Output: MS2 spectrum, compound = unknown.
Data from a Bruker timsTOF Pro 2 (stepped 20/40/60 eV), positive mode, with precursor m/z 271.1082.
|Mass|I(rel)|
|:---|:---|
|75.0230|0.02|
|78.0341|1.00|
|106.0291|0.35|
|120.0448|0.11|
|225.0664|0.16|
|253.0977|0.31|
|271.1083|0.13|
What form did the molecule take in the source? [M+H]+
List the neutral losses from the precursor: H2O (water) to 253.0977
Give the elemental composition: C15H14N2O3
Structure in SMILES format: CCOC(=O)c1ccc(NC(=O)c2ccccn2)cc1
Substance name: ethyl 4-(pyridine-2-amido)benzoate
